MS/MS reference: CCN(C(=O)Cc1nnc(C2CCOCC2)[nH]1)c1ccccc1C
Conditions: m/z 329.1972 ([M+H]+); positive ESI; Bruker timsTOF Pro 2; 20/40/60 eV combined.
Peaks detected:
83.049 Th / 41 (C5H7O+);
93.058 Th / 26;
106.066 Th / 57 (C7H8N+);
107.073 Th / 173 (C7H9N+);
108.081 Th / 116 (C7H10N+);
122.072 Th / 261 (C6H8N3+);
135.080 Th / 25;
136.086 Th / 35 (C7H10N3+);
136.113 Th / 259 (C9H14N+);
148.088 Th / 40 (C8H10N3+);
162.092 Th / 91 (C10H12NO+);
166.098 Th / 225 (C8H12N3O+);
194.093 Th / 80 (C9H12N3O2+);
329.198 Th / 999 (C18H25N4O2+)
Collision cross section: 186.2
